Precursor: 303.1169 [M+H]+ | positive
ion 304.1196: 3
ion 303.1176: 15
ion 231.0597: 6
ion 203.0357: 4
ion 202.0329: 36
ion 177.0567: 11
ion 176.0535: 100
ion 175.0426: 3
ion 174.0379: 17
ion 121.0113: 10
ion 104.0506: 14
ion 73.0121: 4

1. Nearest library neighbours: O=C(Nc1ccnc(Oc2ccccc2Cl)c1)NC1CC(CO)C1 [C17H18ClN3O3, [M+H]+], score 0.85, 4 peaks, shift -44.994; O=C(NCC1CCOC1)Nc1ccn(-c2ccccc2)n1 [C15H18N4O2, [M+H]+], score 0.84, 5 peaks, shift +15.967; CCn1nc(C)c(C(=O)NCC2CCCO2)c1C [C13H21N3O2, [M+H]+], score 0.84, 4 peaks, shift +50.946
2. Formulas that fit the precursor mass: C16H18N2O2S (+2.4 ppm), C11H24FO4PS (-6.9 ppm), C18H16F2O2 (-7.3 ppm), C9H15FN8OS (+7.5 ppm); 48 CHNOPSFCl formulas within 10 ppm
3. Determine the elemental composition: C16H18N2O2S
4. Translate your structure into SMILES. Cc1nc(-c2ccccc2)sc1C(=O)NCC1CCOC1
5. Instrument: Bruker timsTOF Pro 2
6. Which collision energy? 40 eV
7. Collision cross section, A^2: 173.5
